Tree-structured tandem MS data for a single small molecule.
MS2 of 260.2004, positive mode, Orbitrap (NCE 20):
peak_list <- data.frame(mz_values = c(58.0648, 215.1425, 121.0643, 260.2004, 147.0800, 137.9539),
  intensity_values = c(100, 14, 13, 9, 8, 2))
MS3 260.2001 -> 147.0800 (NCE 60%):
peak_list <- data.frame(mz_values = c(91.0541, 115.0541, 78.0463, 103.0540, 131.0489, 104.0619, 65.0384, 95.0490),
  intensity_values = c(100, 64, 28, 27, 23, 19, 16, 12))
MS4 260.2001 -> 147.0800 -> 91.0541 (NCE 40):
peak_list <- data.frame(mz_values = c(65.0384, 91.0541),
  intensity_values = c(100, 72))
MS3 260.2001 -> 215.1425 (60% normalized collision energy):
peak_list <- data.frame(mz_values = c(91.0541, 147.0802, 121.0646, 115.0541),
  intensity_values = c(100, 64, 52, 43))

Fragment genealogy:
C17H26NO+ -(C7H15N)-> C10H11O+ -(C3H4O)-> C7H7+
C17H26NO+ -(C2H7N)-> C15H19O+
{"adduct": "[M+H-H2O]+", "formula": "C17H27NO2", "class": "Benzenoids > Phenol ethers > Anisoles", "smiles": "COc1ccc(C(CN(C)C)C2(O)CCCCC2)cc1", "name": "venlafaxine"}
